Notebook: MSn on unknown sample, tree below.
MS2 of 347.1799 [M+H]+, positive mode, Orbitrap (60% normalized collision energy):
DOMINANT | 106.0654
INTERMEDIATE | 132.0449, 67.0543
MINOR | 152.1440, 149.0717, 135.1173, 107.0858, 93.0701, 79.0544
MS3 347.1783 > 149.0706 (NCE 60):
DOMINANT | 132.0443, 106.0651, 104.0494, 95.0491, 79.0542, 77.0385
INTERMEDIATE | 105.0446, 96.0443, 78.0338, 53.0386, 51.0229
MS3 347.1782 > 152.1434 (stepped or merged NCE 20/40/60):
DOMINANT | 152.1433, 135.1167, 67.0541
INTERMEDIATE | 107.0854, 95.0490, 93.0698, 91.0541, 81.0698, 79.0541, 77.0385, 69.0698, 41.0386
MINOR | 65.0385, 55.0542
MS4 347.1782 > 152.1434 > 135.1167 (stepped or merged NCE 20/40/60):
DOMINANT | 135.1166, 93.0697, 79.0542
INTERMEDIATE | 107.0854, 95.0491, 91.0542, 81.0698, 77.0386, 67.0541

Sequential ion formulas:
C19H27N2O2S+ -(C11H18OS)-> C8H9N2O+
C19H27N2O2S+ -(C9H9NO2S)-> C10H18N+ -(H3N)-> C10H15+
{"formula": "C19H26N2O2S", "smiles": "C[S+]([O-])Cc1ccccc1NC(=O)NC1CC2CC1C1CCCC21"}
